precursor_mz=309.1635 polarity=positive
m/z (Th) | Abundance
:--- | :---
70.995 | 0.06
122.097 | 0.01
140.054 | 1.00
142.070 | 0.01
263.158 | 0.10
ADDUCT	[M+H]+
CANDIDATE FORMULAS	C16H24N2O2S (+1.2 ppm), C15H29ClO2S (-4.7 ppm), C12H24N2O7 (-6.9 ppm); 28 CHNOPSFCl formulas within 10 ppm
FORMULA	C16H24N2O2S
FRAGMENTS	263.158 C15H23N2S+; 140.054 C7H10NS+
GROUPS	carboxylic acid, tertiary amine, pyrrolidine, thiazole
SMILES	CC(C)c1nc(CN2C(C(=O)O)CC3CCCCC32)cs1
INSTRUMENT	Bruker timsTOF Pro 2
COLLISION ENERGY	40 eV
CCS	169.7
